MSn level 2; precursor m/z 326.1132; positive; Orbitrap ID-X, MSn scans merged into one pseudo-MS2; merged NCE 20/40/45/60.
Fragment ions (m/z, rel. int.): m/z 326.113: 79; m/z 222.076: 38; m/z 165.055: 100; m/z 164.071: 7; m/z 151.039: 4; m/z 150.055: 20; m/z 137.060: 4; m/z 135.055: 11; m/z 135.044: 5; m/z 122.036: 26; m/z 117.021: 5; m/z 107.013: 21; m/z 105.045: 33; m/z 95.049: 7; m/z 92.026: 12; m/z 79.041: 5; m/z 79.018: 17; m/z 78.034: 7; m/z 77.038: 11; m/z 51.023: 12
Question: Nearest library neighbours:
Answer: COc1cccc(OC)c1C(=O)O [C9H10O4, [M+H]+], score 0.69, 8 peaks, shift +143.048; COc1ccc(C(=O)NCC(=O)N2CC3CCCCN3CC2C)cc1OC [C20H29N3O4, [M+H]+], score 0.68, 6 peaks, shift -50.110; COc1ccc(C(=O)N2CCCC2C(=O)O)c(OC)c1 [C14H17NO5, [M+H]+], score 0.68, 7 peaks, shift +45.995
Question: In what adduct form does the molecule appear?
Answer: [M+H]+
Question: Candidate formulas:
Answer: C17H15N3O4 (-1.0 ppm), C11H16N7O3P (+2.2 ppm), C8H14F3N9S (+4.4 ppm), C14H16FN3O5 (-4.5 ppm); 29 CHNOPSFCl formulas within 5 ppm
Question: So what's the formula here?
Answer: C17H15N3O4
Question: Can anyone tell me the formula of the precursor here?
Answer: C17H16N3O4+
Question: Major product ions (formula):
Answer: 165.055 C9H9O3+; 150.055 C8H8NO2+; 122.036 C7H6O2+
Question: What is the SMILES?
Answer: COc1ccc(C(=O)Nc2cc(-c3cccnc3)no2)c(OC)c1
Question: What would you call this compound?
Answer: 2,4-DIMETHOXY-N-[3-(PYRIDIN-3-YL)-1,2-OXAZOL-5-YL]BENZAMIDE
